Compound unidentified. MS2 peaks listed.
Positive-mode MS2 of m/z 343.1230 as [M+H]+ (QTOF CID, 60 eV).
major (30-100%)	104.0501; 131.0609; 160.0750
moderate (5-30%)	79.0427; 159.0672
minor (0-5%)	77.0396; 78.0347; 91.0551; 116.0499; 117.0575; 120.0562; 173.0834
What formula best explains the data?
C17H18N4O2S
Key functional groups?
sulfonamide; benzene ring; pyridine; pyrazole
Canonical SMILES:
CC(CS(=O)(=O)Nc1cc(-c2cccnc2)n[nH]1)c1ccccc1
